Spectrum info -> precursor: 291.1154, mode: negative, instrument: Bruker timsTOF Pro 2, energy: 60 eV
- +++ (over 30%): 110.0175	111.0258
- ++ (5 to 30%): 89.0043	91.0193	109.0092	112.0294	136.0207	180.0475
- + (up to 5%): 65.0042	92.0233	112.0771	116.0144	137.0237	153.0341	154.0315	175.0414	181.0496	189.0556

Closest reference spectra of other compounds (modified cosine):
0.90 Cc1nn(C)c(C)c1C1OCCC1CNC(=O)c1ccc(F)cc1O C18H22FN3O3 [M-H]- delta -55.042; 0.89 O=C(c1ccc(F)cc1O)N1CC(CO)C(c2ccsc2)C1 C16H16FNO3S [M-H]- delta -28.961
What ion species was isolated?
[M-H]-
Give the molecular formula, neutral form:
C15H17FN2O3
What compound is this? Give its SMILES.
Cc1noc(C)c1CC(C)NC(=O)c1ccc(F)cc1O
